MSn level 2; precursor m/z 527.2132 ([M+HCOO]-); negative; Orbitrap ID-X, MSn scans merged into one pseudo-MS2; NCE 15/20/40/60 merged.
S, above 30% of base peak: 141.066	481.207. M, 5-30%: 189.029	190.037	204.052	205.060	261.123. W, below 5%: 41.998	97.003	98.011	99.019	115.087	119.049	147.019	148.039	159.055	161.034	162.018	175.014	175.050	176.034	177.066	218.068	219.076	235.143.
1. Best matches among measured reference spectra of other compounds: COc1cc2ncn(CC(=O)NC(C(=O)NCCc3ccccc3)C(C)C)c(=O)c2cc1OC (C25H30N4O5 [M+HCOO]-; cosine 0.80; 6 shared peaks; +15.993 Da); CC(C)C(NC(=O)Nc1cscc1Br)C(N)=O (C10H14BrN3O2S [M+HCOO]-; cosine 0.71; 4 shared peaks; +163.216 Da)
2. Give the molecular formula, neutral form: C25H30N4O6
3. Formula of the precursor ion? C26H31N4O8-
4. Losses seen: CH2O2 (formic acid from the adduct) to 481.207
5. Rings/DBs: 13
6. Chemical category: Organic acids and derivatives > Carboxylic acids and derivatives > Amino acids, peptides, and analogues
7. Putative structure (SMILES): COc1cc2ncn(CC(=O)NC(C(=O)NCCc3ccc(O)cc3)C(C)C)c(=O)c2cc1OC
